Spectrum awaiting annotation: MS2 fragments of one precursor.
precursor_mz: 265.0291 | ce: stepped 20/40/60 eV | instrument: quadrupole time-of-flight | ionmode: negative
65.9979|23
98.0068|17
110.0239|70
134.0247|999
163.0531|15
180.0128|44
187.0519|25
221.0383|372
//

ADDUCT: [M-H]-
NEUTRAL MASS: 266.0361
FRAGMENTS: 221.0383 C10H9N2O2S-; 110.0239 C5H4NO2-
FORMULA: C11H10N2O4S
NAME: 2-{2-[(furan-2-yl)formamido]ethyl}-1,3-thiazole-4-carboxylic acid
SMILES: c1(CCNC(=O)c2ccco2)nc(C(=O)O)cs1
